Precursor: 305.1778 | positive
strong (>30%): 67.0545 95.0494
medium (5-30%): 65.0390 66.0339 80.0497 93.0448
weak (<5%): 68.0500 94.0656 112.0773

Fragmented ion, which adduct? [M+H]+. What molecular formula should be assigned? C16H21FN4O. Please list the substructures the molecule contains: amide; tertiary amine; pyrrolidine; pyrimidine. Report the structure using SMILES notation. O=C(NCC1CC(F)CN1Cc1cncnc1)C1=CCCC1. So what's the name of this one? N-{[(2S,4S)-4-fluoro-1-[(pyrimidin-5-yl)methyl]pyrrolidin-2-yl]methyl}cyclopent-1-ene-1-carboxamide. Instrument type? Bruker timsTOF Pro 2. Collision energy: 60 eV. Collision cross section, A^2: 170.1.
